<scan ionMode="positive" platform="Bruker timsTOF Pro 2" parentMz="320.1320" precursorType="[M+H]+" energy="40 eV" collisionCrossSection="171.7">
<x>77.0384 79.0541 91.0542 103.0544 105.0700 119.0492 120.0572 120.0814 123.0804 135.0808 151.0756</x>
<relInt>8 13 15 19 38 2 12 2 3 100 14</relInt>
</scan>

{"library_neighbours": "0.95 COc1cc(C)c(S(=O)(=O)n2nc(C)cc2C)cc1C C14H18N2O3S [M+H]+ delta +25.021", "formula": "C17H21NO3S", "smiles": "COc1cc(C)c(S(=O)(=O)NCCc2ccccc2)cc1C", "name": "4-methoxy-2,5-dimethyl-N-(2-phenylethyl)benzene-1-sulfonamide"}
